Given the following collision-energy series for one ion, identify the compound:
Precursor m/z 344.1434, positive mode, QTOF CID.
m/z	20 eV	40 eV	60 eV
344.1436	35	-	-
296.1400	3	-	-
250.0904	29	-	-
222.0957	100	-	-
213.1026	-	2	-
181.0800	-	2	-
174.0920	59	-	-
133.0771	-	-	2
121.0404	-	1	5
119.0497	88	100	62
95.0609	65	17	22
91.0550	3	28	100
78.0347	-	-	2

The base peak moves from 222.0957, C12H16NOS+, at the lowest energy to 91.0550, C7H7+, at the highest.
{"adduct": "[M+H]+", "fragments": "250.0904 C13H16NO2S+, 222.0957 C12H16NOS+, 174.0920 C11H12NO+, 119.0497 C8H7O+, 95.0609 C5H7N2+, 91.0550 C7H7+", "formula": "C18H21N3O2S", "smiles": "CSCCC(NC(=O)c1cccc(C)c1)C(=O)Nc1cccnc1"}
